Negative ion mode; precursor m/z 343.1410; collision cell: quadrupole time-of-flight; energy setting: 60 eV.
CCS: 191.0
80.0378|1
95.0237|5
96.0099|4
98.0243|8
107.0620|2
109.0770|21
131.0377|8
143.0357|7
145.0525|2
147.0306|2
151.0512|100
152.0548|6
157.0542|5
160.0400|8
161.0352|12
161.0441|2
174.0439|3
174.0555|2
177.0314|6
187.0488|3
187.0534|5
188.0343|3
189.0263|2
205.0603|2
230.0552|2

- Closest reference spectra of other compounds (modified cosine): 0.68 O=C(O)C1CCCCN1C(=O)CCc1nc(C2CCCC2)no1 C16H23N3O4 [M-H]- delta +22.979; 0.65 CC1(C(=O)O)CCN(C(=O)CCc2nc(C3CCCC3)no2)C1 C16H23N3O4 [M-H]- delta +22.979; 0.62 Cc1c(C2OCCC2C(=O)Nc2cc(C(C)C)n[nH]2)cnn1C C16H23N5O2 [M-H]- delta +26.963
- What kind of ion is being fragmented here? [M-H]-
- Computed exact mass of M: 344.1485
- MolecularFormula: C17H20N4O4
- Annotated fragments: 177.0314 C8H5N2O3-, 161.0352 C8H5N2O2-, 160.0400 C9H6NO2-, 151.0512 C7H7N2O2-, 109.0770 C6H9N2-, 95.0237 C4H3N2O-
- From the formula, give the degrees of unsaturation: 10
- Predicted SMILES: Cc1ccc([N+](=O)[O-])cc1NC(=O)CCc1nc(C2CCCC2)no1
- Compound: 3-(3-cyclopentyl-1,2,4-oxadiazol-5-yl)-N-(2-methyl-5-nitrophenyl)propanamide
